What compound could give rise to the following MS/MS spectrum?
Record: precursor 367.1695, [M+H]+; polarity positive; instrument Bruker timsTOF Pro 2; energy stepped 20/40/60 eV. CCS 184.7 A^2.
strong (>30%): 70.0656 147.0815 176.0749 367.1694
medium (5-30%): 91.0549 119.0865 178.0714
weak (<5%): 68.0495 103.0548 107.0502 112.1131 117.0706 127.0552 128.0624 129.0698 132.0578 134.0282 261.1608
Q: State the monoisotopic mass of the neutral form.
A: 366.1613
Q: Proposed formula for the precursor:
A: C18H27N2O4S+
Q: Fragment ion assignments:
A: 176.0749 C7H14NO2S+, 147.0815 C10H11O+, 119.0865 C9H11+, 91.0549 C7H7+, 70.0656 C4H8N+
Q: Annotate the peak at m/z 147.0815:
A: C10H11O+
Q: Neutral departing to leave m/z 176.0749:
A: C11H13NO2
Q: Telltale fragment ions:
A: 107.0502 = hydroxybenzyl, 91.0549 = benzyl/tropylium, 70.0656 = pyrrolinium (proline/pyrrolidine immonium)
Q: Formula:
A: C18H26N2O4S
Q: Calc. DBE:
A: 7
Q: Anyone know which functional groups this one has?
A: amide; sulfonamide; benzene ring; pyrrolidine
Q: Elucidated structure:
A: CCCS(=O)(=O)N1CCCC1C(=O)NCCc1ccc2c(c1)CCO2
Q: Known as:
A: N-[2-(2,3-dihydro-1-benzofuran-5-yl)ethyl]-1-(propane-1-sulfonyl)pyrrolidine-2-carboxamide
